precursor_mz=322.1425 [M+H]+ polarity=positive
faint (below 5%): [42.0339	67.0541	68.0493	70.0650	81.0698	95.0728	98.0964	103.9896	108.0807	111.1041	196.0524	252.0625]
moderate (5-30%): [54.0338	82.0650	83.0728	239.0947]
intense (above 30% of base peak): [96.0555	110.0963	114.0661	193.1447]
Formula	C15H20ClN5O
Fragments	193.1447 C10H17N4+; 110.0963 C7H12N+; 96.0555 C4H6N3+
Smiles	Cn1ncnc1CN1CCC(COc2ccncc2Cl)CC1
Instrument	Orbitrap ID-X
Collision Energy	60% (normalized)
